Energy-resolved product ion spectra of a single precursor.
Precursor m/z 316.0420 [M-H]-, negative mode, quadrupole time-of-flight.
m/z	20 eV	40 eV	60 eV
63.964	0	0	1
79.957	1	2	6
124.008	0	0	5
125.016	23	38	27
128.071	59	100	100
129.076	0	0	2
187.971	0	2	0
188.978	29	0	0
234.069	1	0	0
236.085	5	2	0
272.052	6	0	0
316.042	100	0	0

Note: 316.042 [C13H15ClNO4S-] is the top peak at low CE, replaced by 128.071 [C6H10NO2-] once the energy is high.
Fragments	188.978 C7H6ClO2S-; 128.071 C6H10NO2-; 125.016 C7H6Cl-
Formula	C13H16ClNO4S
Smiles	O=C(O)C1CCCCN1S(=O)(=O)Cc1ccccc1Cl
